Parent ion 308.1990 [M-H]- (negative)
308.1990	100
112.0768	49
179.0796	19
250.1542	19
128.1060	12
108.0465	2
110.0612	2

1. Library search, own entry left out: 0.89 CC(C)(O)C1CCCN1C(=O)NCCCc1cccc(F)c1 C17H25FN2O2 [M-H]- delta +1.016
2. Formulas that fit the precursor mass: C14H32NO4P (-2.0 ppm), C16H27N3O3 (+3.3 ppm), C11H25F2N7O (-8.4 ppm); 15 CHNOPSFCl formulas within 10 ppm
3. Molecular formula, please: C16H27N3O3
4. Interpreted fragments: 250.1542 C13H20N3O2-, 112.0768 C6H10NO-
5. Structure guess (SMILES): Cc1noc(C)c1CCCNC(=O)N1CCCC1C(C)(C)O
6. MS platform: Bruker timsTOF Pro 2
7. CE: stepped 20/40 eV
8. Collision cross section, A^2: 177.5
